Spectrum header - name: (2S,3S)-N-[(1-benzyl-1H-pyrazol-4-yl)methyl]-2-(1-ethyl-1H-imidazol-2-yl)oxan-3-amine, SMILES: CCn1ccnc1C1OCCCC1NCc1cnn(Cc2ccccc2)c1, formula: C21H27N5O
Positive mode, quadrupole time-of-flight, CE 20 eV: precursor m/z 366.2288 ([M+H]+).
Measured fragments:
**s >30%** 171.092 [C11H11N2+] 366.229 [C21H28N5O+]
**m 5-30%** 194.129 [C10H16N3O+] 208.145 [C11H18N3O+]
**w <5%** 91.055 [C7H7+] 177.103 [C10H13N2O+] 267.160
